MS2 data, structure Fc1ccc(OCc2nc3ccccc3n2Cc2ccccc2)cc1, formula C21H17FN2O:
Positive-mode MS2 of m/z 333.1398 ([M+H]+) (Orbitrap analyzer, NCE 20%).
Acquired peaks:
91.054 19 C7H7+
207.091 5 C14H11N2+
221.107 39 C15H13N2+
222.115 88 C15H14N2+
333.140 100 C21H18FN2O+
